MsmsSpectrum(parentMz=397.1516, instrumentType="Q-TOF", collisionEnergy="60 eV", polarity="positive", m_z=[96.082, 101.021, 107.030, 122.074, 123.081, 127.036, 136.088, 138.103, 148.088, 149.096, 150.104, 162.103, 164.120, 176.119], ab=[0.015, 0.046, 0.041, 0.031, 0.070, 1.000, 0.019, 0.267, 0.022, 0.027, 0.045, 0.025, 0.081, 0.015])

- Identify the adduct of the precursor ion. [M+H]+
- What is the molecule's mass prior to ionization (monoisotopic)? 396.1432
- Give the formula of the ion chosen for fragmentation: C18H23F2N4O2S+
- Fragment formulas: 127.036 C7H5F2+
- m/z 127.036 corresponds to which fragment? C7H5F2+
- Which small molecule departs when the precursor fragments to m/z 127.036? C11H18N4O2S
- Anyone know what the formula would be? C18H22F2N4O2S
- DBE: 9
- Functional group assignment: aniline nitrogen, sulfonamide, benzene ring, piperazine, pyrimidine, aryl fluoride
- Proposed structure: CC(C)c1ccnc(N2CCN(S(=O)(=O)Cc3c(F)cccc3F)CC2)n1
